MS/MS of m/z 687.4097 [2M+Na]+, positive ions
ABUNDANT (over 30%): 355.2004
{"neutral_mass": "332.2100", "formula": "C19H28N2O3", "instrument": "Bruker timsTOF Pro 2", "collision_energy": "60 eV", "ccs": "267.6"}
